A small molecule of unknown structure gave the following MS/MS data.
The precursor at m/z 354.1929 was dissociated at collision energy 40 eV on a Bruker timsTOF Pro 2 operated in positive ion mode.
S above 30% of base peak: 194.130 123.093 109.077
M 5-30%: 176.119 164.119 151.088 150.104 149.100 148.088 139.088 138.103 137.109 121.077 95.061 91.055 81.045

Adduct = [M+H]+
Formula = C19H23N5O2
Rdbe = 11
Smiles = c1ccccc1Cc1noc(CN2CCOC(c3cnn(CC)c3)C2)n1
